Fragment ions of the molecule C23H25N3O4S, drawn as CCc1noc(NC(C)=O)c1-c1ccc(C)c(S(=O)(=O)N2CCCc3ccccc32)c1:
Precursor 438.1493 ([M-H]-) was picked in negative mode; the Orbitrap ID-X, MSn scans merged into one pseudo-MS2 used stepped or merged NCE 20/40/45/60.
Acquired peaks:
[
65.0145=62
116.0505=21 <C8H6N->
131.0377=46
144.0330=19
157.0533=38
160.0403=75
171.0562=100
172.0768=42
203.0460=77
215.0825=21 <C12H11N2O2->
242.1054=31 <C14H14N2O2->
257.0929=98
]
